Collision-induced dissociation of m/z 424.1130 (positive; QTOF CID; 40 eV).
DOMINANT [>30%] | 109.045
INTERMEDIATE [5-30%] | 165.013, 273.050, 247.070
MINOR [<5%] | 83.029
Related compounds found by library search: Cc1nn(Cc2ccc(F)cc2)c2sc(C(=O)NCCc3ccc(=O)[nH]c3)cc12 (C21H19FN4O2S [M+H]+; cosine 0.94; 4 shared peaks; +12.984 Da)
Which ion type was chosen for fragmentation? [M+H]+
Exact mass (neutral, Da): 423.1053
Formula: C22H18FN3O3S
What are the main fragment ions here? 273.050 C14H10FN2OS+, 247.070 C13H12FN2S+, 109.045 C7H6F+
Any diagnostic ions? 109.045 = fluorobenzyl
Inferred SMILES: Cc1nn(Cc2ccc(F)cc2)c2sc(C(=O)NC(C(=O)O)c3ccccc3)cc12
